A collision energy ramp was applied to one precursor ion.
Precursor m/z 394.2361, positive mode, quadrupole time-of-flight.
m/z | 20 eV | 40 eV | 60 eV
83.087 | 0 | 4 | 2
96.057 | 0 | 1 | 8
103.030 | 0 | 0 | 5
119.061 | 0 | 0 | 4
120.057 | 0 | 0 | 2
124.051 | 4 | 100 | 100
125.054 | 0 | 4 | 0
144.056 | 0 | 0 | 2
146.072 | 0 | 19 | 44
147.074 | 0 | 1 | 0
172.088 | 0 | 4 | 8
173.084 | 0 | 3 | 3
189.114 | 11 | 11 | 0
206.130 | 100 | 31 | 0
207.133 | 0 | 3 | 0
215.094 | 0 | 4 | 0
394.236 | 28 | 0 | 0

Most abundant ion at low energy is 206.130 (C11H16N3O+); at high energy it is 124.051 (C5H6N3O+).
Adduct: [M+H]+
Fragments: 206.130 C11H16N3O+; 189.114 C10H13N4+; 146.072 C8H8N3+; 124.051 C5H6N3O+
Formula: C21H27N7O
Smiles: n1c(NC(=O)N2CCN(c3ccc(C#N)cn3)CC2)cc(C)n1C1CCCCC1
Name: 4-(5-cyanopyridin-2-yl)-N-(1-cyclohexyl-5-methyl-1H-pyrazol-3-yl)piperazine-1-carboxamide
